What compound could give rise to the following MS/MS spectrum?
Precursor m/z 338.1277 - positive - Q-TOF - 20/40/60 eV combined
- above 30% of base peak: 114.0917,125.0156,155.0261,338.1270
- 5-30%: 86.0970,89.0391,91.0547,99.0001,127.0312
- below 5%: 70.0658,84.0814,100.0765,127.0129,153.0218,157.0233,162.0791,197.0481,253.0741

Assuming [M+H]+, what neutral mass results? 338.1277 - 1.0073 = 337.1204 Da.
A 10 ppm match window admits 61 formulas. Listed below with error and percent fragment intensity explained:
C14H19N5O3S -1.3 ppm, 100%
C11H17F2N5O5 +1.9 ppm, 100%
C16H20ClN3O3 +3.3 ppm, 100%
C15H20N3O4P +3.8 ppm, 100%
C14H16FN5O4 +5.3 ppm, 100%
Fragment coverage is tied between C16H20ClN3O3 and C14H19N5O3S; the assignment is C16H20ClN3O3 (+3.3 ppm, RDBE 8).
Explaining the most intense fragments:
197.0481 C9H10ClN2O+, loss of C7H11NO2
155.0261 C8H8ClO+, loss of C8H13N3O2
127.0312 C7H8Cl+, loss of C9H13N3O3
125.0156 C7H6Cl+, loss of C9H15N3O3; chlorobenzyl
114.0917 C6H12NO+, loss of C10H9ClN2O2
99.0001 C5H4Cl+, loss of C11H17N3O3
91.0547 C7H7+, loss of C9H14ClN3O3; benzyl/tropylium
89.0391 C7H5+, loss of C9H16ClN3O3
86.0970 C5H12N+, loss of C11H9ClN2O3
Proposed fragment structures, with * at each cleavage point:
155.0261 *Cc1cc(Cl)ccc1OC
127.0312 *Cc1cc(Cl)ccc1*
125.0156 *Cc1cc(Cl)ccc1*
114.0917 *C1CN(C)CC(C)O1
Result: (2R,6R)-2-{3-[(5-chloro-2-methoxyphenyl)methyl]-1,2,4-oxadiazol-5-yl}-4,6-dimethylmorpholine | C16H20ClN3O3 | C1(c2nc(Cc3cc(Cl)ccc3OC)no2)CN(C)CC(C)O1
